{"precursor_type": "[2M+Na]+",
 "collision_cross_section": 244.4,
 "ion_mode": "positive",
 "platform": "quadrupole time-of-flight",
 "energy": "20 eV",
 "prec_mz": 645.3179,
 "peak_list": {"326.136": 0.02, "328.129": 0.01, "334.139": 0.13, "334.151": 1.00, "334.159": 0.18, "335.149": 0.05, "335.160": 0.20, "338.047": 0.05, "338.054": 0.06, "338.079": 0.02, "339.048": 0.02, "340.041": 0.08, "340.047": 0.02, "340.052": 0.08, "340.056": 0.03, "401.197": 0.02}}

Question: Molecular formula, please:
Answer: C18H21N3O2
Question: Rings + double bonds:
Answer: 10
